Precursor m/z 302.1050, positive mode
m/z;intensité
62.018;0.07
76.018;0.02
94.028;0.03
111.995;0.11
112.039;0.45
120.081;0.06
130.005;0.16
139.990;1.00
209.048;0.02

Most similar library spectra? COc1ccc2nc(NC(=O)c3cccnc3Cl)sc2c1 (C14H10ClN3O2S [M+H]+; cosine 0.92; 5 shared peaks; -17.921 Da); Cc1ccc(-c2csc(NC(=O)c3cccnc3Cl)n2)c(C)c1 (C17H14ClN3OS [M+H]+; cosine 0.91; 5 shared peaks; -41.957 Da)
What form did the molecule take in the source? [M+H]+
Determine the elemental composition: C16H16ClN3O
Interpret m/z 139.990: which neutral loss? C10H14N2
What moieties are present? amide; aniline nitrogen; benzene ring; pyridine; piperazine; aryl chloride
Connectivity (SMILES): c1cnc(Cl)c(C(=O)N2CCN(c3ccccc3)CC2)c1
Compound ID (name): 1-(2-CHLORONICOTINOYL)-4-PHENYLPIPERAZINE
MS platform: Orbitrap ID-X
Which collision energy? 60% (normalized)
